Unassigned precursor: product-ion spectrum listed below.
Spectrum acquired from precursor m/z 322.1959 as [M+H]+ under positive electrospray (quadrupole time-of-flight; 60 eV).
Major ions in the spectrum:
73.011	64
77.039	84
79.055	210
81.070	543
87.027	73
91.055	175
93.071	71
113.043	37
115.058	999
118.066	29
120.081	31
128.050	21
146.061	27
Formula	C17H27N3OS
Smiles	CN(C)Cc1ccc(CNC(=O)NCC2(C)CCCS2)cc1
Name	1-({4-[(dimethylamino)methyl]phenyl}methyl)-3-[(2-methylthiolan-2-yl)methyl]urea
